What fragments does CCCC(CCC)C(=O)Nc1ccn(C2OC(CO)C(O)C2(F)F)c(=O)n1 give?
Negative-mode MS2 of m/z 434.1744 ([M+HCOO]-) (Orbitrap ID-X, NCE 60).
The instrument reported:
41.9981 0.31 [CNO-]
44.9978 0.16
96.0252 0.08
109.0204 1.00
110.0357 0.34 [C4H4N3O-]
119.0248 0.10 [C6H3N2O-]
121.0405 0.03 [C6H5N2O-]
129.0267 0.09 [C5H3F2N2-]
131.0248 0.04 [C7H3N2O-]
149.0354 0.06 [C7H5N2O2-]
151.0311 0.03
162.0308 0.03 [C7H4N3O2-]
166.1236 0.05
191.1188 0.28
193.1343 0.07
215.1187 0.05
